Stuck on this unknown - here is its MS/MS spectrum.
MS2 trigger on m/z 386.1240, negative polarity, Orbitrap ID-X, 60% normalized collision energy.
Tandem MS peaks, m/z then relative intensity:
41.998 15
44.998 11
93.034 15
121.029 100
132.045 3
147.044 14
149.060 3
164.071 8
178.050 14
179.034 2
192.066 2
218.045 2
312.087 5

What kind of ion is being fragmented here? [M+HCOO]-. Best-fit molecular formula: C19H19NO5. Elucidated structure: COC(=O)c1ccc(C(=O)NCC2(O)CCOc3ccccc32)cc1.
